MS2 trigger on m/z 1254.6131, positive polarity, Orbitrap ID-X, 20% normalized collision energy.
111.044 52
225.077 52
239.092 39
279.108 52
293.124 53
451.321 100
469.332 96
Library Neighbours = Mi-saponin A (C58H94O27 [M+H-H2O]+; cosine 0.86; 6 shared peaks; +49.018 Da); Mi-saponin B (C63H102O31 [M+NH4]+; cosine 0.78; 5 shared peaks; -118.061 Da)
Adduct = [M+NH4]+
Neutral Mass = 1236.5775
Formula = C58H92O28
Precursor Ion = C58H96NO28+
Class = Lipids and lipid-like molecules > Prenol lipids > Terpene glycosides
Groups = carboxylic acid; ester; alcohol; glycoside
Name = Butyroside C
Smiles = CC1OC(OC2C(O)COC(OC3C(C)OC(OC4C(OC(=O)C56CCC(C)(C)CC5C5=CCC7C8(C)CC(O)C(OC9OC(C(=O)O)C(O)C(O)C9O)C(C)(CO)C8C(O)CC7(C)C5(C)CC6)OCC(O)C4O)C(O)C3O)C2O)C(O)C(O)C1O
Main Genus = Mimusops
